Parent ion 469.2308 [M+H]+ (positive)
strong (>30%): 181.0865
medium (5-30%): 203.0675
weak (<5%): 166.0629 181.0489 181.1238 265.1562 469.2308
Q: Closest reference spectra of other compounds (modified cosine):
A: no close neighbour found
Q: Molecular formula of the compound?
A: C27H30F2N2O3
Q: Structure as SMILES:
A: c1cc(F)ccc1C(c1ccc(F)cc1)N1CCN(Cc2ccc(OC)c(OC)c2OC)CC1
Q: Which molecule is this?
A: lomerizine
Q: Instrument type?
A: Orbitrap ID-X
Q: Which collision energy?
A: NCE 20
